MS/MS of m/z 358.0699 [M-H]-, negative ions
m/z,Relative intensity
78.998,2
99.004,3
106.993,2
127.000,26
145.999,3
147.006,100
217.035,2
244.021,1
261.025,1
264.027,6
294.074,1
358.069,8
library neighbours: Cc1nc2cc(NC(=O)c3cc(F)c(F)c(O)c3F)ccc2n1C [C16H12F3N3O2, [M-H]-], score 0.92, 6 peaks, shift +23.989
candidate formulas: C19H12F3NO3 (+0.7 ppm), C13H17N3O7S (-4.3 ppm), C21H13NO5 (-6.1 ppm), C10H19F5NO3PS (+7.9 ppm); 117 CHNOPSFCl formulas within 10 ppm
formula: C19H12F3NO3
fragments: 147.006 C6H2F3O-, 127.000 C6HF2O-, 99.004 C5HF2-
smiles: O=C(Nc1ccccc1Oc1ccccc1)c1cc(F)c(F)c(O)c1F
name: 2,4,5-trifluoro-3-hydroxy-N-(2-phenoxyphenyl)benzamide
instrument: Bruker timsTOF Pro 2
collision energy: 40 eV
ccs: 179.3
